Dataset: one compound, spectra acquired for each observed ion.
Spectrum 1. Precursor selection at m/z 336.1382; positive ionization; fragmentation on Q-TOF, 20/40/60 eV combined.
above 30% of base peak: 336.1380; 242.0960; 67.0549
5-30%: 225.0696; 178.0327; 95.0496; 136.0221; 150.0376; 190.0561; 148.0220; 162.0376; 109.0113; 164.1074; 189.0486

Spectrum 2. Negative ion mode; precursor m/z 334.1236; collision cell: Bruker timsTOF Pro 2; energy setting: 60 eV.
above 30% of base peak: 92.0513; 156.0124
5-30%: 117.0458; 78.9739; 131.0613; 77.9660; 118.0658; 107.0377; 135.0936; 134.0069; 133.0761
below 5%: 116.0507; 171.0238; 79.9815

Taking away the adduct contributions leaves 335.1309 from 336.1382 as [M+H]+; 335.1309 from 334.1236 as [M-H]-.
Formula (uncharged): C16H21N3O3S
Can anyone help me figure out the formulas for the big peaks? from the [M-H]- precursor, 156.0124 C6H6NO2S-, 131.0613 C8H7N2-, 92.0513 C6H6N-, 78.9739 HNO2S-, 77.9660 NO2S-
Structure, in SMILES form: NS(=O)(=O)c1ccccc1N1CCN(C(=O)C2CC=CC2)CC1
